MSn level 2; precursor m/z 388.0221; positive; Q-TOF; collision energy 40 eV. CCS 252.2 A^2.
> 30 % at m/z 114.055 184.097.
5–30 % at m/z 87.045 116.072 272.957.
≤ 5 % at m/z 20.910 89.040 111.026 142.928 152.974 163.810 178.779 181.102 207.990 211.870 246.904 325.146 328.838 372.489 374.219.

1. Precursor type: [M+H]+
2. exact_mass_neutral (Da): 387.0140
3. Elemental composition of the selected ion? C15H19BrNO4S+
4. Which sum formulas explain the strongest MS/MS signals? 272.957 C10H10BrO2S+, 184.097 C9H14NO3+, 114.055 C5H8NO2+
5. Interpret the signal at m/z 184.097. C9H14NO3+
6. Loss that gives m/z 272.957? C5H9NO2
7. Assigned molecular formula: C15H18BrNO4S
8. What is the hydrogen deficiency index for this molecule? 7
9. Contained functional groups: carboxylic acid, amide, benzene ring, pyrrolidine, aryl bromide
10. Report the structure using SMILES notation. O=C(O)C1CCCN1C(=O)CCCS(=O)c1ccc(Br)cc1
